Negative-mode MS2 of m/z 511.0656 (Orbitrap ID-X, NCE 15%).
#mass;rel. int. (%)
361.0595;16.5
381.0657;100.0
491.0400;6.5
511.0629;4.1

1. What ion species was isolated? [M-H]-
2. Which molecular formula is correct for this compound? C24H16Cl2F2N6O
3. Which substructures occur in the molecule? amide; benzene ring; pyridine; pyrazole; aryl fluoride; aryl chloride
4. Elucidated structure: CC1=C(C(=O)Nc2cc3cn[nH]c3cc2F)C(c2ccc(Cl)cc2F)N=C(c2ccnc(Cl)c2)N1
